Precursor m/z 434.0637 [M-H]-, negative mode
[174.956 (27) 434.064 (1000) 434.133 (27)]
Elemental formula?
C18H19BrFN5O2
Substructure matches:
amide, pyridine, pyrrolidine, pyrimidine, aryl fluoride, aryl bromide
Compound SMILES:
CCc1nc(N2CC3CN(C(=O)c4cncc(Br)c4)CC3C2)[nH]c(=O)c1F
Instrument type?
Orbitrap ID-X
Which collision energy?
NCE 20
